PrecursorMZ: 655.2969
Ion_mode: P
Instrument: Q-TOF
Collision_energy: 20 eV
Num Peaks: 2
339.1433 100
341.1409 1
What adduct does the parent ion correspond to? [2M+Na]+. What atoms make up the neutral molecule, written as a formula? C16H20N4O3. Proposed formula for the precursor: C32H40N8NaO6+.
